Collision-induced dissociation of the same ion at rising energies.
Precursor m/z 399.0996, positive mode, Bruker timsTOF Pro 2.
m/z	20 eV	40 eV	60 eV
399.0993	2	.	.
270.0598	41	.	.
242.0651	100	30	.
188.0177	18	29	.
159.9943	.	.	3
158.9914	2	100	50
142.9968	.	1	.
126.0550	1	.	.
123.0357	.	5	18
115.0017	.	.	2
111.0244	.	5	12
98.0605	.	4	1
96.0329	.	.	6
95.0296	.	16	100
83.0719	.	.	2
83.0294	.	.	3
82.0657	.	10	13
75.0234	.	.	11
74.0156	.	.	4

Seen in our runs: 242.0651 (C11H13FNO2S+) tops the low-energy scan, 95.0296 (C6H4F+) tops the high-energy scan.
- What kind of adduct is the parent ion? [M+H]+
- Major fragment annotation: 270.0598 C12H13FNO3S+; 242.0651 C11H13FNO2S+; 188.0177 C7H7FNO2S+; 158.9914 C6H4FO2S+; 95.0296 C6H4F+; 82.0657 C5H8N+; 75.0234 C6H3+
- Formula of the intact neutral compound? C18H17F3N2O3S
- Structure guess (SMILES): O=C(Nc1cccc(F)c1F)C1CCN(S(=O)(=O)c2ccccc2F)CC1
